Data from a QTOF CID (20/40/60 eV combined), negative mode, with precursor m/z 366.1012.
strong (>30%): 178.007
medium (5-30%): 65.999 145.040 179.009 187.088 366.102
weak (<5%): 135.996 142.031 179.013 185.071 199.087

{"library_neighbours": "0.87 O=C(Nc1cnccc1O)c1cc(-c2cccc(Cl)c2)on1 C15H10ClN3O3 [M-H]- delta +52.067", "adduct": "[M-H]-", "formula": "C20H18ClN3O2", "fragments": "187.088 C11H11N2O-, 178.007 C9H5ClNO-, 145.040 C8H5N2O-, 65.999 C3NO-", "smiles": "C=CCNC(=O)c1ccccc1NCc1ncc(-c2ccccc2Cl)o1", "name": "2-({[5-(2-chlorophenyl)-1,3-oxazol-2-yl]methyl}amino)-N-(prop-2-en-1-yl)benzamide"}
